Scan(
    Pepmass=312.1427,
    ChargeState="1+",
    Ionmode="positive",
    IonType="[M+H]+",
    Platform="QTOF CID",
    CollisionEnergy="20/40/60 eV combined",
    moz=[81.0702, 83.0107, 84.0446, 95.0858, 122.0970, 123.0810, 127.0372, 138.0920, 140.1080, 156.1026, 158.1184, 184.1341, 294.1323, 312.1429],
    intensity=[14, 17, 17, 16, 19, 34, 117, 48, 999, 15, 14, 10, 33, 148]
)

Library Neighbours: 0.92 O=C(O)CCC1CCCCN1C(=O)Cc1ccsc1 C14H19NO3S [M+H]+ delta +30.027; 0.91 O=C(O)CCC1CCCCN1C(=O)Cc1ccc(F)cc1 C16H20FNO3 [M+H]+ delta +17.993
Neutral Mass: 311.1344
Formula: C13H20F3NO4
Fragments: 140.1080 C8H14NO+, 127.0372 C4H6F3O+, 123.0810 C8H11O+
Smiles: CC(OCC(F)(F)F)C(=O)N1CCCCC1CCC(=O)O
Name: 3-{1-[2-(2,2,2-trifluoroethoxy)propanoyl]piperidin-2-yl}propanoic acid
